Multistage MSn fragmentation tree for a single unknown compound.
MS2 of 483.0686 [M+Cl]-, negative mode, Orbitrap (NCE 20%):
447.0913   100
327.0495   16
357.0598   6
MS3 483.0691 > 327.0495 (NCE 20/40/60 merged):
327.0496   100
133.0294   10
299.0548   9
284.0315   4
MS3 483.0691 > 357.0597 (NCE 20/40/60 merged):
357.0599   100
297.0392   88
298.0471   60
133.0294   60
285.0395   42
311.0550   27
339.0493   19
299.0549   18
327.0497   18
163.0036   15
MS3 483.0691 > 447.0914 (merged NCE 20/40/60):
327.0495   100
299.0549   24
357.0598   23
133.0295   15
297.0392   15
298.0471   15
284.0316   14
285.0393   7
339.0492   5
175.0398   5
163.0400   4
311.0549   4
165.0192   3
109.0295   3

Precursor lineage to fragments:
C21H20ClO11- -(ClH)-> C21H19O11-
formula: C21H20O11
class: Flavonoid glycosides
smiles: c1(O)cc(O)c(C2OC(CO)C(O)C(O)C2O)c2oc(-c3ccc(O)c(O)c3)cc(=O)c12
name: Orientin
